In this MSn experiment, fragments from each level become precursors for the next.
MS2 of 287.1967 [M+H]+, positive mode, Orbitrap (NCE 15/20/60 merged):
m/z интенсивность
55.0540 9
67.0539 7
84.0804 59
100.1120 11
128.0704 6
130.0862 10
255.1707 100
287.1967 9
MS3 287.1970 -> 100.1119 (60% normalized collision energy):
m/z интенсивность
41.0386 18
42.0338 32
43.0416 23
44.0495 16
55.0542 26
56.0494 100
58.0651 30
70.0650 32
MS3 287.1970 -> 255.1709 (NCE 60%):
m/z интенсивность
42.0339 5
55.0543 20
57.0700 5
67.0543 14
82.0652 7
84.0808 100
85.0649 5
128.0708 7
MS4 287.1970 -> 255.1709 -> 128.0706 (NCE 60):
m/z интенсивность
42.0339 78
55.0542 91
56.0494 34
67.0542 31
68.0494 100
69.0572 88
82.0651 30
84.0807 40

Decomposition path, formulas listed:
C14H27N2O4+ -(C8H13NO4)-> C6H14N+
C14H27N2O4+ -(CH4O)-> C13H23N2O3+ -(C7H13NO)-> C6H10NO2+
{"formula": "C14H26N2O4", "smiles": "CCC(CC)(CNC(=O)N1CCC(C)(C(=O)O)C1)OC"}
